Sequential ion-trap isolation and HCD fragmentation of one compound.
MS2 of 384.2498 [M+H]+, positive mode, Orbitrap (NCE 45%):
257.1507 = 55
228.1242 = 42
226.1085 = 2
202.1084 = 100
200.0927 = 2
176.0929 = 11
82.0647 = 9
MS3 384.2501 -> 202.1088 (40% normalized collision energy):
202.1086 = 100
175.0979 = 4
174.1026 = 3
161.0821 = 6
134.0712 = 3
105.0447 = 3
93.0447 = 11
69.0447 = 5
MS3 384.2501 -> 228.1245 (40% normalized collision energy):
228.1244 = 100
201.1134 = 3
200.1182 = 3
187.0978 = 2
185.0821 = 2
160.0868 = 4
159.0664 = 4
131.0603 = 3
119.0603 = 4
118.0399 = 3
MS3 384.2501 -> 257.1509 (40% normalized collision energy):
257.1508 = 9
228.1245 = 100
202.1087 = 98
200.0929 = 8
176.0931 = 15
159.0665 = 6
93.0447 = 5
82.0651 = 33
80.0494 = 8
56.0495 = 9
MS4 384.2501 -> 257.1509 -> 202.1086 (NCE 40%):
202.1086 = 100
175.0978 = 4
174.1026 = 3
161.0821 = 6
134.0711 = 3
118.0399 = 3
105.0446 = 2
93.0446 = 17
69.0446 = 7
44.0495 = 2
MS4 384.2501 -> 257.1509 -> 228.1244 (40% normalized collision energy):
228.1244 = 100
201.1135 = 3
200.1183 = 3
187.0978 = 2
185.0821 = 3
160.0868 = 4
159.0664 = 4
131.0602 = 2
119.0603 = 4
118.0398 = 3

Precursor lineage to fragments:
C20H30N7O+ -(C10H18N2O)-> C10H12N5+
C20H30N7O+ -(C8H16N2O)-> C12H14N5+
C20H30N7O+ -(C7H13NO)-> C13H17N6+ -(C3H5N)-> C10H12N5+
C20H30N7O+ -(C7H13NO)-> C13H17N6+ -(CH3N)-> C12H14N5+
Question: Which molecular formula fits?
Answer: C20H29N7O
Question: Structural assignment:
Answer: Cc1nc(N2CCN(CC(=O)N3CCC(C)CC3)CC2)cc(-n2cccn2)n1
